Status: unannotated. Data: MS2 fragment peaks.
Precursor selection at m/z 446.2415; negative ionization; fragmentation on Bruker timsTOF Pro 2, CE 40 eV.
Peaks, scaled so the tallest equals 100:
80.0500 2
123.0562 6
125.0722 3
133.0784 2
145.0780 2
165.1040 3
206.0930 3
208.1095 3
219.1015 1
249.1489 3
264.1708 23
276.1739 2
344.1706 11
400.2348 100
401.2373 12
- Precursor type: [M+HCOO]-
- What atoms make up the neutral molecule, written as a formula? C21H31N5O3
- Suggested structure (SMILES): O=C1CC(CNC(=O)c2cccn2C)C(c2cnn(CCOC)c2)N1C(C)(C)C
